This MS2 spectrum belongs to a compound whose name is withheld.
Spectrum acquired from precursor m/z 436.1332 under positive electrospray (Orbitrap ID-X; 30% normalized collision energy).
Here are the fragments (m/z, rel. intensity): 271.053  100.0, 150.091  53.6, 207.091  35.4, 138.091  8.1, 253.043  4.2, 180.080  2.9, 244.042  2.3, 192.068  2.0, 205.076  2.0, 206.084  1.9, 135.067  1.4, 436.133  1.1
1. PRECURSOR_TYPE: [M+H]+
2. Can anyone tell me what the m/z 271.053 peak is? C14H11N2O2S+
3. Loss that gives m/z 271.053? C9H11NO2
4. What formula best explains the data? C23H21N3O4S
5. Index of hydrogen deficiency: 15
6. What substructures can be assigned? amide; methoxy; sulfonamide; benzene ring
7. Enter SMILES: COc1ccc(C)cc1NC(=O)CN1N=C(c2ccccc2)c2ccccc2S1(=O)=O
